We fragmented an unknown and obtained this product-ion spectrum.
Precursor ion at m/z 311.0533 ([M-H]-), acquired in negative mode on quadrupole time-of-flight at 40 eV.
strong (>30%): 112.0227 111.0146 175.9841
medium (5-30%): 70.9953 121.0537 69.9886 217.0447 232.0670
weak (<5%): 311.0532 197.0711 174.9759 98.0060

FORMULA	C13H16N2O3S2
SMILES	COc1cc(C)ccc1NS(=O)(=O)c1sc(C)nc1C
